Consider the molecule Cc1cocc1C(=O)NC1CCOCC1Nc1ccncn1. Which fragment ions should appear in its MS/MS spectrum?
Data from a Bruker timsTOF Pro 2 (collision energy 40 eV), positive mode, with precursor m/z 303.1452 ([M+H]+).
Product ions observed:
strong (>30%): 96.0563 [C4H6N3+] 109.0290 [C6H5O2+] 178.0979 [C9H12N3O+]
medium (5-30%): 83.0499 [C5H7O+] 108.0562 [C5H6N3+] 122.0721 [C6H8N3+] 148.0875 [C8H10N3+] 150.0667 [C7H8N3O+] 160.0874 [C9H10N3+]
weak (<5%): 81.0456 [C4H5N2+] 95.0611 [C5H7N2+]
